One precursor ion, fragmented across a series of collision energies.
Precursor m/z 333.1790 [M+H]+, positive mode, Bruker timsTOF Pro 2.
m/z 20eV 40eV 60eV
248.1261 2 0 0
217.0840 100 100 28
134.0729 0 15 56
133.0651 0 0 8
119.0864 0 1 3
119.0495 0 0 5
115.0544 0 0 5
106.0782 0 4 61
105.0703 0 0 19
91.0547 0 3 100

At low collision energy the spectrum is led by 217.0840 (C11H12F3O+); at high energy, 91.0547 (C7H7+) takes over.
For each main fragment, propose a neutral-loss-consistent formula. 217.0840 C11H12F3O+, 134.0729 C9H10O+, 106.0782 C8H10+, 105.0703 C8H9+, 91.0547 C7H7+. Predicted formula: C16H23F3N2O2. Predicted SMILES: Cc1cc(CN(C)C(=O)C(C)(C)N)cc(C)c1OCC(F)(F)F.
